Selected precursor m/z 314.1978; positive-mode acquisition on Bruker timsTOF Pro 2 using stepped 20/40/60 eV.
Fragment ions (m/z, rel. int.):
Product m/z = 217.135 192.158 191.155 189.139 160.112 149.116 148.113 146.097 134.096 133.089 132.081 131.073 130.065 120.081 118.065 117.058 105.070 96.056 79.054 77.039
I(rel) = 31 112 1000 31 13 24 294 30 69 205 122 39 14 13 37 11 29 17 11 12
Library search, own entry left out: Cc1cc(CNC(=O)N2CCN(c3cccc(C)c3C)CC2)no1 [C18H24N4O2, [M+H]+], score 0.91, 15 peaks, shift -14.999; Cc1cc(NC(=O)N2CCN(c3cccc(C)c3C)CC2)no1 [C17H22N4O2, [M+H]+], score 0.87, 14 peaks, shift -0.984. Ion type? [M+H]+. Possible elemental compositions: C17H23N5O (+0.8 ppm), C14H29F2NO2S (+5.8 ppm), C12H29FN3O3P (-8.1 ppm); 18 CHNOPSFCl formulas within 10 ppm. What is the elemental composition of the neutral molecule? C17H23N5O. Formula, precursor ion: C17H24N5O+. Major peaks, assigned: 217.135 C13H17N2O+; 191.155 C12H19N2+; 189.139 C12H17N2+; 148.113 C10H14N+; 133.089 C9H11N+; 132.081 C9H10N+; 131.073 C9H9N+; 118.065 C8H8N+. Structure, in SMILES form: Cc1cccc(N2CCN(C(=O)Nc3cnn(C)c3)CC2)c1C.
